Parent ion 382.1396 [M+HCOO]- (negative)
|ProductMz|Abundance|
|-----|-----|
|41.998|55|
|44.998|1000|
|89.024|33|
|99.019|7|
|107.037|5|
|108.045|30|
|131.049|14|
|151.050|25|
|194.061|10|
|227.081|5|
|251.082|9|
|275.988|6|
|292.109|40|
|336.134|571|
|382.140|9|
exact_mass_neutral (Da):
337.1426
Based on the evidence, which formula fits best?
C19H19N3O3
Can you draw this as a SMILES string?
Cc1ccc(-c2nc(CCNC(=O)c3ccc(=O)n(C)c3)co2)cc1
Instrument:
Orbitrap ID-X
Collision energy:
NCE 15/20/60 merged
